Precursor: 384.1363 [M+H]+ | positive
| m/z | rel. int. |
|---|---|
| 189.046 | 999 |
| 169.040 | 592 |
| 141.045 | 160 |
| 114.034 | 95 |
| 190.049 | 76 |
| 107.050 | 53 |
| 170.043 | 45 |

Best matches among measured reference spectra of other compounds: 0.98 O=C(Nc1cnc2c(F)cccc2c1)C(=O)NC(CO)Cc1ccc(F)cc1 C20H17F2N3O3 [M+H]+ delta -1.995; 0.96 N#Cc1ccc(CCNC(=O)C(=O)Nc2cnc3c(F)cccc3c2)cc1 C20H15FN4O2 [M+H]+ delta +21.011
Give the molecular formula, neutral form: C20H18FN3O4
Q: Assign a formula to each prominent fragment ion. 189.046 C10H6FN2O+, 169.040 C10H5N2O+, 141.045 C9H5N2+, 114.034 C8H4N+, 107.050 C7H7O+
SMILES: O=C(Nc1cnc2c(F)cccc2c1)C(=O)NC(CO)Cc1ccc(O)cc1
Instrument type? Bruker timsTOF Pro 2
Collision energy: 60 eV
Collision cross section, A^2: 193.8
